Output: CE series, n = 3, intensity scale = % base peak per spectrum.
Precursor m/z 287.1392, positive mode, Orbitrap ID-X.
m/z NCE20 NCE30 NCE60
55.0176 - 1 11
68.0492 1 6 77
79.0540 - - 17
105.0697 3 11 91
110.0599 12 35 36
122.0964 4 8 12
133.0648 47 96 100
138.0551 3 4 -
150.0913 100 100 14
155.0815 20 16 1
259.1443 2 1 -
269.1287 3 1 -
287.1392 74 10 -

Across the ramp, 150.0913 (C9H12NO+) is the base peak at the low end and 133.0648 (C9H9O+) at the high end.
- State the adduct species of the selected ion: [M+H-H2O]+
- Annotate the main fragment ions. 155.0815 C7H11N2O2+; 150.0913 C9H12NO+; 133.0648 C9H9O+; 122.0964 C8H12N+; 110.0599 C6H8NO+; 105.0697 C8H9+; 79.0540 C6H7+; 68.0492 C4H6N+
- What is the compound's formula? C16H20N2O4
- Elucidated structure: Cc1noc(C)c1CC(=O)NCC1(O)CCCc2occc21
